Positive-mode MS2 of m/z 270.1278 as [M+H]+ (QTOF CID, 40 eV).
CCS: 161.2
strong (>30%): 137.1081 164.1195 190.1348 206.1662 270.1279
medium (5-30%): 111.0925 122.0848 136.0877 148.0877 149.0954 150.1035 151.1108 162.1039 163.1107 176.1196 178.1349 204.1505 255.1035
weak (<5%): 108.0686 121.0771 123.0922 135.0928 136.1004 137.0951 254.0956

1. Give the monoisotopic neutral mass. 269.1198
2. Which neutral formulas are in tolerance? C12H16F5N (+0.9 ppm), C12H19N3O2S (+2.7 ppm), C10H24NO3PS (-3.4 ppm), C11H24ClNO2S (-4.1 ppm), C9H18ClF2N5 (-5.0 ppm); 19 CHNOPSFCl formulas within 10 ppm
3. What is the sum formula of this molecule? C12H19N3O2S
4. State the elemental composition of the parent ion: C12H20N3O2S+
5. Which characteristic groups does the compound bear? sulfone, pyrimidine
6. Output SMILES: CC(C)c1cc(N2CCCS(=O)(=O)CC2)ncn1
